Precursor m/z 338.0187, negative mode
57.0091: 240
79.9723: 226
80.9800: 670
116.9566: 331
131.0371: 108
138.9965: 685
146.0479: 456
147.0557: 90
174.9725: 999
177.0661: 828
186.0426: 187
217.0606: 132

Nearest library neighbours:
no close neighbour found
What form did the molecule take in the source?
[M-H]-
Molecular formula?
C14H14ClN3OS2
What's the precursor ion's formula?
C14H13ClN3OS2-
Identify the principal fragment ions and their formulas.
174.9725 C5H4ClN2OS-; 138.9965 C5H3N2OS-; 116.9566 C4H2ClS-; 80.9800 C4HS-; 79.9723 C4S-; 57.0091 CHN2O-
What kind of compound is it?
Organoheterocyclic compounds > Thiophenes > Thiophene carboxylic acids and derivatives
2D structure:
CC(NC(=S)NNC(=O)c1ccc(Cl)s1)c1ccccc1
Instrument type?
Orbitrap ID-X, MSn scans merged into one pseudo-MS2
Collision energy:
stepped or merged NCE 20/30/40/60
